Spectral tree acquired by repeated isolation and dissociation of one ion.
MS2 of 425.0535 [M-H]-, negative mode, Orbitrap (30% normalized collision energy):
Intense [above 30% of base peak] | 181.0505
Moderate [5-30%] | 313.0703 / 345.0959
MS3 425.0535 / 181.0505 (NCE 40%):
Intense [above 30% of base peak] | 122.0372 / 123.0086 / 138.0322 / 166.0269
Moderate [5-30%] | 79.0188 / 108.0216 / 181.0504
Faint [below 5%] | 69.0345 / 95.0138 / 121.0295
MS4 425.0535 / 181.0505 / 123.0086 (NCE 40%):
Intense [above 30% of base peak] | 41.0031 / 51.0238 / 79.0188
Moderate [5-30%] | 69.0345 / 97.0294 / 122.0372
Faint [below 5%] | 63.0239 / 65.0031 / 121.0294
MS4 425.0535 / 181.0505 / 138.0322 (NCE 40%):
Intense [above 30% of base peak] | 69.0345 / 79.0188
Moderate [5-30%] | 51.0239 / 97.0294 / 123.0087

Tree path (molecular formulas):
C18H17O10S-, minus C9H8O6S gives C9H9O4-, minus C3H6O gives C6H3O3-
C18H17O10S-, minus C9H8O6S gives C9H9O4-, minus C2H3O gives C7H6O3-
{"formula": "C18H18O10S", "smiles": "COC(=O)c1cc(OS(=O)(=O)O)cc(OC)c1C(=O)c1c(O)cc(C)cc1OC"}
